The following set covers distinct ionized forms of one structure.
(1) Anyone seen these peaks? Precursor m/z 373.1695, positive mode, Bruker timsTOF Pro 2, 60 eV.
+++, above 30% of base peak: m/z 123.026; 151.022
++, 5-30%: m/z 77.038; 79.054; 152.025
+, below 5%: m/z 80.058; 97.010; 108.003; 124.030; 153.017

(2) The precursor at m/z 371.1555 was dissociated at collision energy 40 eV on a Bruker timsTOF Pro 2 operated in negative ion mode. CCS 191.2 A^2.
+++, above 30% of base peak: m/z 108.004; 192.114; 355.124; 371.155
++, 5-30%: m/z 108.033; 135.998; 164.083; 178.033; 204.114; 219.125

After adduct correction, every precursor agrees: 372.1622 from 373.1695 as [M+H]+, 372.1628 from 371.1555 as [M-H]-.
Question: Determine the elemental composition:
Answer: C19H24N4O2S
Question: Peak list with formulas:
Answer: from the [M+H]+ precursor, 151.022 C8H7OS+; 123.026 C7H7S+; 108.003 C6H4S+; 79.054 C6H7+; 77.038 C6H5+
Question: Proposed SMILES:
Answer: CSc1ccc(C(=O)N2CCCC(c3n[nH]cc3C(=O)N(C)C)C2)cc1
